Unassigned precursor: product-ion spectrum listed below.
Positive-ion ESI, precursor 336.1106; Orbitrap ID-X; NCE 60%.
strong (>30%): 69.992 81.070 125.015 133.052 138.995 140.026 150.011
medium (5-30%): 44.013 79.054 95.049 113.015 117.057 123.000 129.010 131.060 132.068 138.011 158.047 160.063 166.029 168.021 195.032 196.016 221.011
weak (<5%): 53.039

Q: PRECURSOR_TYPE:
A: [M+H]+
Q: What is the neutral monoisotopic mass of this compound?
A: 335.1037
Q: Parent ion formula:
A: C16H19ClN3O3+
Q: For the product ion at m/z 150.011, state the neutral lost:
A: C8H14N2O3
Q: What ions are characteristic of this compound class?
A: 125.015 = chlorobenzyl
Q: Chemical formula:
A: C16H18ClN3O3
Q: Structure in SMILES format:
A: O=C(Nc1cc(-c2cccc(Cl)c2)on1)NC1CCC(O)CC1
